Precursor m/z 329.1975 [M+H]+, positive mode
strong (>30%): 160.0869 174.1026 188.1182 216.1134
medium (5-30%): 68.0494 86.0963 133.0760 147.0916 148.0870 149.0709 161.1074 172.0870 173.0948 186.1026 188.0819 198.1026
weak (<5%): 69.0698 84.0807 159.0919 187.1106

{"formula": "C18H24N4O2", "rdbe": "9", "name": "4,6-dimethyl-2-[2-(piperidine-1-carbonyl)morpholin-4-yl]pyridine-3-carbonitrile", "smiles": "Cc1cc(C)c(C#N)c(N2CCOC(C(=O)N3CCCCC3)C2)n1", "instrument": "Orbitrap ID-X", "collision_energy": "60% (normalized)"}
